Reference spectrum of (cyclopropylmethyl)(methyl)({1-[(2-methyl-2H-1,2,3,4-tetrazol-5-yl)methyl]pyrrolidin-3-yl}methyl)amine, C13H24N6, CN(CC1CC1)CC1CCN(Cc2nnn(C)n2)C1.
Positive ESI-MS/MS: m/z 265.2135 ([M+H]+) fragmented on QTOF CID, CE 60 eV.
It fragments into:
[138.129, 59] | [108.081, 54] | [98.097, 273] | [96.082, 229] | [94.065, 78] | [84.082, 1000] | [82.066, 132] | [81.057, 79] | [80.050, 133] | [70.066, 133] | [69.046, 48] | [68.050, 55]
CCS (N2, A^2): 159.8
